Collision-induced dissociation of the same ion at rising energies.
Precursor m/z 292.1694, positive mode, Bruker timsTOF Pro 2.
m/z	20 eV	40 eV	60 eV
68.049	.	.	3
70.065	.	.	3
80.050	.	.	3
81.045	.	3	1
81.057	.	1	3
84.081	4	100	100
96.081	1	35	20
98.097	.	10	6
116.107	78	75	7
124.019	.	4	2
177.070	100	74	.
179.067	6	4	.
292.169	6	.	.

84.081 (C5H10N+) becomes the base peak at high energy, while 177.070 (C6H13N2O2S+) holds that role at low energy.
Adduct: [M+H]+
Fragments: 177.070 C6H13N2O2S+; 116.107 C6H14NO+; 98.097 C6H12N+; 96.081 C6H10N+; 84.081 C5H10N+
Formula: C12H25N3O3S
Smiles: CC1CN(S(=O)(=O)N2CCCCC2CN)C(C)CO1
